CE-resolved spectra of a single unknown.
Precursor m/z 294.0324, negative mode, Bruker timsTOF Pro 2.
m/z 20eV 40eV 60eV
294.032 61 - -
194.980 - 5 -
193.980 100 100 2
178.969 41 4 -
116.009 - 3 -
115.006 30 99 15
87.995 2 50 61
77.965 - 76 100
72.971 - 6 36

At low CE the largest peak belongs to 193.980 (C4H5ClN3O2S-); by high CE, 77.965 (NO2S-) is largest.
What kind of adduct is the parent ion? [M-H]-. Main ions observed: 193.980 C4H5ClN3O2S-; 178.969 C4H4ClN2O2S-; 115.006 C4H4ClN2-; 77.965 NO2S-. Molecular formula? C9H14ClN3O4S. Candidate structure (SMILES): CC(C)C(NS(=O)(=O)c1c(Cl)cnn1C)C(=O)O. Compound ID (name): (2R)-2-(4-chloro-1-methyl-1H-pyrazole-5-sulfonamido)-3-methylbutanoic acid.
